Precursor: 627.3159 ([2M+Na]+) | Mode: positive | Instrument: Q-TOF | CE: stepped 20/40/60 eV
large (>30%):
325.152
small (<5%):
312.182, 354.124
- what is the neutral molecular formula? C17H22N2O3
